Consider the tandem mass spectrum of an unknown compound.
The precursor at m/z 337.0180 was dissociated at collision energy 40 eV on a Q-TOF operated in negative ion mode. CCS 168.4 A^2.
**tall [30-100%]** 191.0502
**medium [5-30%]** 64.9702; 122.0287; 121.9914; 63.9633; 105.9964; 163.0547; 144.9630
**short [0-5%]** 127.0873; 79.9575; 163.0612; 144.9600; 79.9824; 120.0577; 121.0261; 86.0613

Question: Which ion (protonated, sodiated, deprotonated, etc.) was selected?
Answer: [M-H]-
Question: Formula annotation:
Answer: C12H16Cl2N2O3S
Question: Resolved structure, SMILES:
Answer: CC(C)NC(=O)C(C)NS(=O)(=O)c1c(Cl)cccc1Cl
Question: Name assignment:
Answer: 2-(2,6-dichlorobenzenesulfonamido)-N-(propan-2-yl)propanamide
